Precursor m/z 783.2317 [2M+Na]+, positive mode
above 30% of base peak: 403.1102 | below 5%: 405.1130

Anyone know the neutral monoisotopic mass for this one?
380.1206
MolecularFormula:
C18H21FN2O4S
Looking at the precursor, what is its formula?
C36H42F2N4NaO8S2+
Which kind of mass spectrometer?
Bruker timsTOF Pro 2
Energy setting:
stepped 20/40/60 eV
CCS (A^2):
283.7
